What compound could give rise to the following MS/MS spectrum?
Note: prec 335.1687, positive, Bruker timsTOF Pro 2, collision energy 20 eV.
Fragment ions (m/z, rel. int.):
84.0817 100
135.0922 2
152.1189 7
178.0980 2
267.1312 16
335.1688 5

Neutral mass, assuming [M+H]+: 335.1687 - 1.0073 = 334.1614 Da.
Accurate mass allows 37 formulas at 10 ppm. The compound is C17H20F2N4O (+2.7 ppm, 9 rings plus double bonds).
Interpretation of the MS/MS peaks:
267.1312 C14H17F2N2O+, loss of C3H4N2
84.0817 C5H10N+, loss of C12H11F2N3O; tetrahydropyridinium (piperidine type)
Substructures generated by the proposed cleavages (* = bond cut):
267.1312 *C1CCCCN1C(=O)NC(C)c1cccc(F)c1F
84.0817 *C1CCCCN1*
The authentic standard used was N-[1-(2,3-difluorophenyl)ethyl]-2-(1H-pyrazol-4-yl)piperidine-1-carboxamide, C17H20F2N4O, SMILES CC(NC(=O)N1CCCCC1c1cn[nH]c1)c1cccc(F)c1F.
